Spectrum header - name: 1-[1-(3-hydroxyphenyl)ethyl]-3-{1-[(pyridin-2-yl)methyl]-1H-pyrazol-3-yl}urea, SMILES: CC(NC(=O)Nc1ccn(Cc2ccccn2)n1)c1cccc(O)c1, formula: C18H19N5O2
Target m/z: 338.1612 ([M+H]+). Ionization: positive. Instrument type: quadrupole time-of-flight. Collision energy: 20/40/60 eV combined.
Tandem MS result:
[65.039, 22] C5H5+
[77.039, 166] C6H5+
[91.054, 104] C7H7+
[92.050, 404] C6H6N+
[93.070, 76] C7H9+
[103.055, 137] C8H7+
[112.076, 24]
[121.065, 430] C8H9O+
[131.061, 26] C8H7N2+
[155.119, 46]
[175.098, 23] C9H11N4+
[201.078, 470] C10H9N4O+
[218.104, 999] C10H12N5O+
[338.161, 46] C18H20N5O2+
